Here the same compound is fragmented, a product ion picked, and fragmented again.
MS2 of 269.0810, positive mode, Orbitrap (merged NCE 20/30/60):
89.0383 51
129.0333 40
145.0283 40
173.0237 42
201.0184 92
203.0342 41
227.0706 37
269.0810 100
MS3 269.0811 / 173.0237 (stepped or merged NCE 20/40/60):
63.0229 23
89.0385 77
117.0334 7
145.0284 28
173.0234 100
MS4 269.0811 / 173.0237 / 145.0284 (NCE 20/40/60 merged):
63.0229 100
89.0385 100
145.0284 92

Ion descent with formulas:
C16H13O4+, minus C6H8O gives C10H5O3+, minus CO gives C9H5O2+
1. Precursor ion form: [M+H-2H2O]+
2. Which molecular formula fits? C16H16O6
3. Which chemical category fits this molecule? Furanocoumarins
4. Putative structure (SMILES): CC(C)(O)C(O)COc1c2occc2cc2ccc(=O)oc12
5. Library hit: Heraclenol
6. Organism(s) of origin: Skimmia laureola, Rhadinothamnus rudis, Metrodorea flavida, Decatropis bicolor, among others
